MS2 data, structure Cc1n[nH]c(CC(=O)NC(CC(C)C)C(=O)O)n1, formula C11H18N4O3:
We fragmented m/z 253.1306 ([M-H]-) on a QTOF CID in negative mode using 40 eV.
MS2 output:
94.0413:14 [C4H4N3-] 96.0568:30 [C4H6N3-] 122.0359:32 [C5H4N3O-] 130.0875:100 [C6H12NO2-]
